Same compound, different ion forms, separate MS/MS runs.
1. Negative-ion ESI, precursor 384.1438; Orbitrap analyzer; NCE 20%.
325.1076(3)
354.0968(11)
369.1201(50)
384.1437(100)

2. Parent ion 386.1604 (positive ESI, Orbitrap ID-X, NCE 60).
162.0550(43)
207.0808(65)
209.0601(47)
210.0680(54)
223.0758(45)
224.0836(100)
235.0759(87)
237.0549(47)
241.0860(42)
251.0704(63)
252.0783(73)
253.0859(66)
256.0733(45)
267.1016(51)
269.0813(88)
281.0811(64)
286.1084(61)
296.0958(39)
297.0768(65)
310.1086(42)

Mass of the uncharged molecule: 385.1511 from 384.1438 as [M-H]-; 385.1531 from 386.1604 as [M+H]+.
{"formula": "C21H23NO6", "fragments": "from the [M+H]+ precursor, 269.0813 C16H13O4+, 253.0859 C16H13O3+, 252.0783 C16H12O3+, 235.0759 C16H11O2+, 224.0836 C15H12O2+", "name": "3-Desmethylcolchicine", "smiles": "COc1c(O)cc2c(c1OC)-c1ccc(OC)c(=O)cc1C(NC(C)=O)CC2", "main_genus": "Colchicum"}
